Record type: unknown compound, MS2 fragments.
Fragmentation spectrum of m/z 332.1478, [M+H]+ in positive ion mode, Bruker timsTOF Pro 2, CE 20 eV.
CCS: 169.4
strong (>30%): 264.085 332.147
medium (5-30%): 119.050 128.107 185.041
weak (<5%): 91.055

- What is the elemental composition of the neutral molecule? C16H20F3NO3
- Tentative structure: OCC(NC1COC2(CCC2)C1)c1ccccc1OC(F)(F)F
